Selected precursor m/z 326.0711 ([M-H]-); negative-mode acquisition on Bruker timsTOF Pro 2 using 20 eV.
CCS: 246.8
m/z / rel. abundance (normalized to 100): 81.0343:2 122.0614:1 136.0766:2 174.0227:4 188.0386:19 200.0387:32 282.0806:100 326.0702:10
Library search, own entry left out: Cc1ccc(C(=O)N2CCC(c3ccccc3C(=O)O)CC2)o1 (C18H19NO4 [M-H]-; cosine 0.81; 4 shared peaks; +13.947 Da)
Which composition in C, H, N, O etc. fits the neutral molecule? C14H17NO6S
What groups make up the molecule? carboxylic acid, sulfonamide, furan
Canonical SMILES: Cc1oc(C)c(S(=O)(=O)NC(C)Cc2ccco2)c1C(=O)O
